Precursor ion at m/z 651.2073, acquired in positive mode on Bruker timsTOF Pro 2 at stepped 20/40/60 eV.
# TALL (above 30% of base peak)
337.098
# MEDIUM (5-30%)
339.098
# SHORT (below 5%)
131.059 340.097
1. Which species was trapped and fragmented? [2M+Na]+
2. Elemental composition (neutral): C17H18N2O2S
3. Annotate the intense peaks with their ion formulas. 337.098 C17H18N2NaO2S+
4. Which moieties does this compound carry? sulfone; benzene ring; pyridine; imidazole
5. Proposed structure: CC(C)c1ccc(S(=O)(=O)Cc2cn3ccccc3n2)cc1
